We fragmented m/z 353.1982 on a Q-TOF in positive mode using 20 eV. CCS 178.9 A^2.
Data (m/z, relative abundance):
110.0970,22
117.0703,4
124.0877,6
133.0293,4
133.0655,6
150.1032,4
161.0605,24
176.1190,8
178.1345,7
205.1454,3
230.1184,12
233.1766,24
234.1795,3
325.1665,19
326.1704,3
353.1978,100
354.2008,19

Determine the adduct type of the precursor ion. [M+H]+
Formula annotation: C20H24N4O2
Molecular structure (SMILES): CN(Cc1ncccn1)C1CCN(C(=O)c2ccccc2OC2CC2)C1
